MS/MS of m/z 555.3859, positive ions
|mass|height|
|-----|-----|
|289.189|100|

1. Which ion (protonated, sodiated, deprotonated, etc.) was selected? [2M+Na]+
2. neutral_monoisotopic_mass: 266.1994
3. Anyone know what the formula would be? C15H26N2O2
4. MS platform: Bruker timsTOF Pro 2
5. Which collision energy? 20/40/60 eV combined
6. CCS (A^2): 243.8
